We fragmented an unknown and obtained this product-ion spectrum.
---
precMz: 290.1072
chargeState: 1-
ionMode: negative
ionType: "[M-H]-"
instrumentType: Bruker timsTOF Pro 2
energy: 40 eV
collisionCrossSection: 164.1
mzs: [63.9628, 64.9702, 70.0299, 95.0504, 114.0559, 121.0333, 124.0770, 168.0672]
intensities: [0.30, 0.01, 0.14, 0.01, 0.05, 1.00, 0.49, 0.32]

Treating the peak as [M-H]- leaves a neutral of 290.1072 + 1.0073 = 291.1145 Da.
Note: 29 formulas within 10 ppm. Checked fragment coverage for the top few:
C10H15F2N5O3 +0.6 ppm, 87%
C12H21NO5S +1.5 ppm, 100%
C13H14FN5O2 +4.5 ppm, 87%
C10H18FN5O2S -7.0 ppm, 100%
Result: C12H21NO5S (+1.5 ppm, RDBE 3). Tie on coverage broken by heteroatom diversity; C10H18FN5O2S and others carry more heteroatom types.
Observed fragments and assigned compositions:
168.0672 C8H10NO3-, loss of C4H10O2S
124.0770 C7H10NO-, loss of C5H10O4S
121.0333 C4H9O2S-, loss of C8H11NO3
70.0299 C3H4NO-, loss of C9H16O4S
63.9628 O2S-, loss of C12H20NO3
We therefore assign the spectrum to CC(C)CS(=O)(=O)CCC(=O)N1CCC(C(=O)O)C1, a compound of formula C12H21NO5S.
